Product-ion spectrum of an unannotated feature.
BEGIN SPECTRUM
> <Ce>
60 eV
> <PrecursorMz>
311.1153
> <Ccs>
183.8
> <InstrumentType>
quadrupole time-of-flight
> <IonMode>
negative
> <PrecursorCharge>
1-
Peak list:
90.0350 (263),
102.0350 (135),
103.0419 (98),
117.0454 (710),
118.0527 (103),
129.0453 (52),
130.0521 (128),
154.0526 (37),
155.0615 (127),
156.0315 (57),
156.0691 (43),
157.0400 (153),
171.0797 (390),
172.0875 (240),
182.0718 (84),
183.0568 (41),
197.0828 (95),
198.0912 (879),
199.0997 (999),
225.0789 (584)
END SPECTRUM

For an [M-H]- ion, the uncharged species has mass 311.1153 + 1.0073 = 312.1226 Da.
Taking C16H16N4O3 from the 41 candidates at 10 ppm (+1.1 ppm error, RDBE 11).
The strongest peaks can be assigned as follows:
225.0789 C12H9N4O-, loss of C4H6O2
199.0997 C11H11N4-, loss of C5H4O3
172.0875 C10H10N3-, loss of C6H5NO3
155.0615 C10H7N2-, loss of C6H8N2O3
130.0521 C5H8NO3-, loss of C11H7N3
102.0350 C7H4N-, loss of C9H11N3O3
90.0350 C6H4N-, loss of C10H11N3O3
Substructures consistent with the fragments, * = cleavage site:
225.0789 *C(=O)Nc1cccc(-c2nc(C3CC3)n[nH]2)c1
199.0997 *Nc1cccc(-c2nc(C3CC3)n[nH]2)c1
130.0521 *NC(=O)C1(C(=O)O)CC1
90.0350 *Nc1cccc(*)c1
Our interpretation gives 1-{[3-(3-cyclopropyl-1H-1,2,4-triazol-5-yl)phenyl]carbamoyl}cyclopropane-1-carboxylic acid (C16H16N4O3): O=C(O)C1(C(=O)Nc2cccc(-c3nc(C4CC4)n[nH]3)c2)CC1
